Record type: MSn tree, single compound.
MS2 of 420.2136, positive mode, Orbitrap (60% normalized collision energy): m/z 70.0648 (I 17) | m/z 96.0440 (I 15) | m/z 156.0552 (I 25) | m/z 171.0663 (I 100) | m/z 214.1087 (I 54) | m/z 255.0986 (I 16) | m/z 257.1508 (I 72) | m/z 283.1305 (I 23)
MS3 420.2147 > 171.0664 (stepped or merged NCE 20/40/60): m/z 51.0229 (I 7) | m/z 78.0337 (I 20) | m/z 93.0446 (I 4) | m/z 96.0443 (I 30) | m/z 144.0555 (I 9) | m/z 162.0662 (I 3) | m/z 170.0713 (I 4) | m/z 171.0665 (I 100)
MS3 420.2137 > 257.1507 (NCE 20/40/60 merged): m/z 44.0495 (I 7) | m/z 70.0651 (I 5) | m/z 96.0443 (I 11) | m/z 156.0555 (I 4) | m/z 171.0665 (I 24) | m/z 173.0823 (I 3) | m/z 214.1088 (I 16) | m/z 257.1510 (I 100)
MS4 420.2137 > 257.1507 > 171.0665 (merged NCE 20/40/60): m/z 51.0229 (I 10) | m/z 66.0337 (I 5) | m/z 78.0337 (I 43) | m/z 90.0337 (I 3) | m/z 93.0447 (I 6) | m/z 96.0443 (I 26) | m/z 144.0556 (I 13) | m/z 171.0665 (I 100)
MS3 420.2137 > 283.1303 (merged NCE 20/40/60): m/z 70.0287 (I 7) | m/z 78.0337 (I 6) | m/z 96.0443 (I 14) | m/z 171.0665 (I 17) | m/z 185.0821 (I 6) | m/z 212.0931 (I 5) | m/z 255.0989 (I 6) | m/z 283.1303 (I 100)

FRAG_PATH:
C22H26N7O2+ -(C13H19N3O2)-> C9H7N4+
C22H26N7O2+ -(C9H9NO2)-> C13H17N6+ -(C4H10N2)-> C9H7N4+
C22H26N7O2+ -(C8H11NO)-> C14H15N6O+
ADDUCT: [M+H]+
FORMULA: C22H25N7O2
SMILES: COc1ccc(C)cc1NC(=O)N1CCN(c2ccc(Nc3ccccn3)nn2)CC1
